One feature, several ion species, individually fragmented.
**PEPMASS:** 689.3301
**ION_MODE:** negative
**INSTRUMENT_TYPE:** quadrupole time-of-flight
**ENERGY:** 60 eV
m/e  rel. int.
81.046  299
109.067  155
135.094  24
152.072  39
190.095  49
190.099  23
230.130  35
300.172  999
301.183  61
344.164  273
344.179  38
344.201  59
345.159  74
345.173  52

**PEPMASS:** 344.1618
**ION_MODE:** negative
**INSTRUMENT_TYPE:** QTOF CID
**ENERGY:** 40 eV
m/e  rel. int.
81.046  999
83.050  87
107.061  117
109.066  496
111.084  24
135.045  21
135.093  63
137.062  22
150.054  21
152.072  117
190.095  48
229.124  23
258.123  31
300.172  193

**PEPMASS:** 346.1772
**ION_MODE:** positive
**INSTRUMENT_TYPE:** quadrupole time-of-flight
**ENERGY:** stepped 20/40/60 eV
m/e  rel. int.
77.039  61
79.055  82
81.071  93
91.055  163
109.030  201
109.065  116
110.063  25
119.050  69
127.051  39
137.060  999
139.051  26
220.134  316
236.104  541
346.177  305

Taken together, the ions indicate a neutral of 345.1687 from 689.3301 as [2M-H]-; 345.1691 from 344.1618 as [M-H]-; 345.1699 from 346.1772 as [M+H]+.
{"formula": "C18H23N3O4", "fragments": "from the [2M-H]- precursor, 300.172 C17H22N3O2-; 230.130 C13H16N3O-; 152.072 C8H10NO2-; 109.067 C7H9O-; 81.046 C4H5N2-", "smiles": "Cc1c(C(=O)O)cnn1C1CCN(C(=O)c2occc2C(C)C)CC1"}
